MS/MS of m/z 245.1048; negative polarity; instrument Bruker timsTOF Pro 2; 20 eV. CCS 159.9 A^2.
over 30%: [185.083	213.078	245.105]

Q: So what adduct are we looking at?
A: [M-H]-
Q: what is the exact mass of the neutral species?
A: 246.1117
Q: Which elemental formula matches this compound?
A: C12H14N4O2
Q: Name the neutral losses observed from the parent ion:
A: CH4O (methanol) to 213.078
Q: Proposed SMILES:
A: COC(=O)C1CCn2c(nnc2-c2ccc[nH]2)C1
